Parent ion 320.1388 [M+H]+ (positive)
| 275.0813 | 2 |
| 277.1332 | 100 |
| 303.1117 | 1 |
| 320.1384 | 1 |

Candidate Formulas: C14H17F4N3O (+2.3 ppm), C13H22ClN3O4 (+5.1 ppm), C7H14F5N9 (+7.2 ppm), C11H22ClN7S (-9.6 ppm); 42 CHNOPSFCl formulas within 10 ppm
Formula: C14H17F4N3O
Precursor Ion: C14H18F4N3O+
Fragments: 277.1332 C13H17F4N2+
Rdbe: 6
Groups: tertiary amine, urea, benzene ring, trifluoromethyl, aryl fluoride
Smiles: NC(=O)N1CCCN(Cc2cc(F)cc(C(F)(F)F)c2)CC1
Instrument: Bruker timsTOF Pro 2
Collision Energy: 20 eV
Ccs: 166.8
